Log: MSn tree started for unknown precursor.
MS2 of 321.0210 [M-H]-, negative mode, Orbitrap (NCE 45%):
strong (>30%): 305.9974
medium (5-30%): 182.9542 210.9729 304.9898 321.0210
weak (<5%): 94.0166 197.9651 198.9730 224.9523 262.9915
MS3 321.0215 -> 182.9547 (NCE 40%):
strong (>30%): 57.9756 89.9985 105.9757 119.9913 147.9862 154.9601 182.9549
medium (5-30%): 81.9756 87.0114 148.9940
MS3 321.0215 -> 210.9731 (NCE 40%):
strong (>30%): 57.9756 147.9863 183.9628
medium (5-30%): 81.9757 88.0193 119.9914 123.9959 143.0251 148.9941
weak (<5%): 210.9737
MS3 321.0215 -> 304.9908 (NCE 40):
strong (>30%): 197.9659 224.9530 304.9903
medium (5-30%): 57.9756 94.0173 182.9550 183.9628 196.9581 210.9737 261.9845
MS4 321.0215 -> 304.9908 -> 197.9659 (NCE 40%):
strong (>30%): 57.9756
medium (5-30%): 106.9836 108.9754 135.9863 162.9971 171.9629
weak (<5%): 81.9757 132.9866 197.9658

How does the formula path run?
C13H10ClN4O2S- -(C5H6N2O)-> C8H4ClN2OS-
C13H10ClN4O2S- -(CH4)-> C12H6ClN4O2S- -(C5H3N2O)-> C7H3ClN2OS-
FORMULA: C13H11ClN4O2S
SMILES: Clc1ccc(OC)c2nc(NC(=O)c3ccnn3C)sc12
